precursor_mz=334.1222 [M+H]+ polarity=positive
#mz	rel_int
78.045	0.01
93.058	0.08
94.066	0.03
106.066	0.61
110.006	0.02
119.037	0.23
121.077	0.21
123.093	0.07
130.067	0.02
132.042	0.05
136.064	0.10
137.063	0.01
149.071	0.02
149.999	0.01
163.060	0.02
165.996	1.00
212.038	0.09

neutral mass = 333.1147
formula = C16H19N3O3S
precursor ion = C16H20N3O3S+
rdbe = 9
groups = amide, aniline nitrogen, sulfonamide, benzene ring, pyridine
name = 2-ethanesulfonamido-N-[2-(pyridin-2-yl)ethyl]benzamide
smiles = O=S(=O)(CC)Nc1ccccc1C(=O)NCCc1ccccn1
instrument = Bruker timsTOF Pro 2
collision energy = 40 eV
ccs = 169.5
